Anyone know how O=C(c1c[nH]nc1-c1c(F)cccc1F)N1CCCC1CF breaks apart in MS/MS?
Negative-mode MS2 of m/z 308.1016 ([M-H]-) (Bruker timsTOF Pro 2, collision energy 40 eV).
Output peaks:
268.0895	100 C15H11FN3O-
248.0818	7 C15H10N3O-
235.0462	8
202.0476	6
201.0333	15
187.0322	40 C10H4FN2O-
184.0527	23 C10H6N3O-
178.0224	24
173.0932	8
171.0392	6
159.0224	12
158.0158	17
150.0274	23
130.0222	24
